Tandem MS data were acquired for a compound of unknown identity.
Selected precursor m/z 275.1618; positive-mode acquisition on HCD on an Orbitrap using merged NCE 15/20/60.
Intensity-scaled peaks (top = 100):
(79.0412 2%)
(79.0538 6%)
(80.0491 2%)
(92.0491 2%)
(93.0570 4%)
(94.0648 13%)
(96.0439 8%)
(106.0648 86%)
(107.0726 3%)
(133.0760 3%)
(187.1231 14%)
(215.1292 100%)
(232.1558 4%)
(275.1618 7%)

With [M+H]+ as the ion type, we get M = 275.1618 - 1.0073 = 274.1545.
A 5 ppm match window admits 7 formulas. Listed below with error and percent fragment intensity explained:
C13H18N6O +1.1 ppm, 57%
C13H26N2S2 +2.9 ppm, 8%
C10H19FN6O2 -3.0 ppm, 57%
C11H23N4O2P -4.9 ppm, 14%
Fragment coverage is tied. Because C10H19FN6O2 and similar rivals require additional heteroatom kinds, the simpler C13H18N6O is chosen (+1.1 ppm; RDBE 8).
Identify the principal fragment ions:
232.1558 C12H18N5+, loss of isocyanic acid (CHNO)
215.1292 C12H15N4+, loss of CH4N2O
106.0648 C7H8N+, loss of C6H11N5O
94.0648 C6H8N+, loss of C7H11N5O
93.0570 C6H7N+, loss of C7H12N5O
Taken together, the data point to CC(C)(NC(N)=O)c1cn(CCc2cccnc2)nn1 (C13H18N6O).
